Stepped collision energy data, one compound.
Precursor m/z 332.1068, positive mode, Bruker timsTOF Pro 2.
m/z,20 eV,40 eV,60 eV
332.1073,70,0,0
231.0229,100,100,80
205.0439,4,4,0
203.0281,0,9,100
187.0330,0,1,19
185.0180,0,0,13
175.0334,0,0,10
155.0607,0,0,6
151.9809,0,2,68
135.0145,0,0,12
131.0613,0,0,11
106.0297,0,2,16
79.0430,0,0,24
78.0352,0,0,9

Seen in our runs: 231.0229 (C11H7N2O2S+) tops the low-energy scan, 203.0281 (C10H7N2OS+) tops the high-energy scan.
In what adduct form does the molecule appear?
[M+H]+
Fragment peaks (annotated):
231.0229 C11H7N2O2S+, 203.0281 C10H7N2OS+, 187.0330 C10H7N2S+, 185.0180 C10H5N2S+, 175.0334 C9H7N2S+, 151.9809 C6H2NO2S+, 135.0145 C7H5NS+, 106.0297 C6H4NO+
Elemental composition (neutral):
C16H17N3O3S
Predicted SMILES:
O=C(Nc1ccsc1C(=O)NC1CCCOC1)c1ccncc1
